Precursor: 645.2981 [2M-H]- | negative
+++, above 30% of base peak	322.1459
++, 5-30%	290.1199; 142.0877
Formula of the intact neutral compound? C17H22FNO4. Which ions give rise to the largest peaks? 322.1459 C17H21FNO4-; 290.1199 C16H17FNO3-; 142.0877 C7H12NO2-. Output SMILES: COc1cccc(CCC(=O)N2CCC(CC(=O)O)CC2)c1F. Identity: 2-{1-[3-(2-fluoro-3-methoxyphenyl)propanoyl]piperidin-4-yl}acetic acid. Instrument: Bruker timsTOF Pro 2. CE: 40 eV. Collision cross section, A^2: 244.1.
